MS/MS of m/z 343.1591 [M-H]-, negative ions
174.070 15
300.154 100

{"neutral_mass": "344.1649", "formula": "C18H21FN4O2", "groups": "amide, urea, benzene ring, piperidine, aryl fluoride", "smiles": "c1cc(-c2ccc(F)cc2)n(C)c1C(=O)NC1CCN(C(N)=O)CC1", "name": "4-[5-(4-fluorophenyl)-1-methyl-1H-pyrrole-2-amido]piperidine-1-carboxamide", "instrument": "Bruker timsTOF Pro 2", "collision_energy": "20 eV", "ccs": "190.0"}
